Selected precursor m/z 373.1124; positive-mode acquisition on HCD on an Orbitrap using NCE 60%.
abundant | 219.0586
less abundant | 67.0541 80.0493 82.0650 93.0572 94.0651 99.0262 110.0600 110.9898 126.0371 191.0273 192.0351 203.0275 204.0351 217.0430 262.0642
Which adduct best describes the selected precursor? [M+H]+
Assign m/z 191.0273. C9H7N2OS+
Give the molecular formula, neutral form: C18H17FN4O2S
What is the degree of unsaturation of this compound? 12
Tentative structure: O=C(Nc1ccc(F)cc1)N1CCC(c2nnc(-c3ccco3)s2)CC1
